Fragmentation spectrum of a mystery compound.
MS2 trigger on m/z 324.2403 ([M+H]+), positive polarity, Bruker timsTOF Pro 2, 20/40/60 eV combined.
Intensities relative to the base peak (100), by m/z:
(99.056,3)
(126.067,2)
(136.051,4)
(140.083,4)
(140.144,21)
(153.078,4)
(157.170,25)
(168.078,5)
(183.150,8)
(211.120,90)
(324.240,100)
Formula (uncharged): C16H29N5O2. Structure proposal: COCCn1cc(NC(=O)NCCN2CC(C)CC(C)C2)cn1.
